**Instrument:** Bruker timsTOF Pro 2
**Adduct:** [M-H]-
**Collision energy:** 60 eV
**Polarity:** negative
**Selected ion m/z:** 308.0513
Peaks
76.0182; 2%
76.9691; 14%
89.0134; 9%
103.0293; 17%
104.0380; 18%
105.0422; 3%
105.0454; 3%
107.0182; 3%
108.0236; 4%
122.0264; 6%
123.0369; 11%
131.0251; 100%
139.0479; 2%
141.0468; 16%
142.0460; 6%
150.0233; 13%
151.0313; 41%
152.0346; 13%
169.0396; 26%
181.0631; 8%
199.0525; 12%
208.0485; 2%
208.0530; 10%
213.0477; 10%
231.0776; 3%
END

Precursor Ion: C13H11FN3O3S-
Formula: C13H12FN3O3S
Groups: amide, aniline nitrogen, sulfonamide, benzene ring, pyridine, aryl fluoride
Smiles: CS(=O)(=O)Nc1cc(NC(=O)c2ccccn2)ccc1F
